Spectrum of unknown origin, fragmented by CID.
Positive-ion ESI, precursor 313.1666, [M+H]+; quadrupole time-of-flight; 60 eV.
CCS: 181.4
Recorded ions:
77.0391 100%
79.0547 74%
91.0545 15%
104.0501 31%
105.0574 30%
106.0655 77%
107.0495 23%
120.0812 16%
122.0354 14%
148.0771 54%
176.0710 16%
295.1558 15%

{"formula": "C17H20N4O2", "smiles": "CC(=O)Nc1cc(C(=O)Nc2cc3n(n2)CCCC3)ccc1C"}
